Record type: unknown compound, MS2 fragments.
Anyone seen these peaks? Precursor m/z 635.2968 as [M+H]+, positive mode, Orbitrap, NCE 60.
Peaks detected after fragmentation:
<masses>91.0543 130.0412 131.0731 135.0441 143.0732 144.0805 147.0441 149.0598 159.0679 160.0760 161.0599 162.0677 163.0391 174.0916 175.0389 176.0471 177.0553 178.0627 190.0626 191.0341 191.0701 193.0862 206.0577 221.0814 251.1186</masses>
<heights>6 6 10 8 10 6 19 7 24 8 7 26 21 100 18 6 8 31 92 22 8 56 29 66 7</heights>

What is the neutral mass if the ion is [M+H]+? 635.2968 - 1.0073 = 634.2895 Da.
Exam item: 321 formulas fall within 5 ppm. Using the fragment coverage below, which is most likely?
C31H39ClN10O3 0.0 ppm, 100%
C30H39N10O4P +0.3 ppm, 100%
C28H42N8O7S -0.3 ppm, 100%
C35H42N2O9 +0.8 ppm, 100%
Fragment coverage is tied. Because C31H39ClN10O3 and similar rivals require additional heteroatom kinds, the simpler C35H42N2O9 is chosen (+0.8 ppm; RDBE 16).
How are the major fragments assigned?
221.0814 C12H13O4+, loss of C23H30N2O5
193.0862 C11H13O3+, loss of C24H30N2O6
190.0626 C11H10O3+, loss of C24H33N2O6
178.0627 C10H10O3+, loss of C25H33N2O6
174.0916 C11H12NO+, loss of C24H31NO8
Everything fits rescinnamine, C35H42N2O9, SMILES c1(C=CC(=O)OC2CC3CN4CCc5c([nH]c6cc(OC)ccc56)C4CC3C(C(=O)OC)C2OC)cc(OC)c(OC)c(OC)c1.
What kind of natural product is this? Alkaloids; Tryptophan alkaloids
Which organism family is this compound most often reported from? Apocynaceae
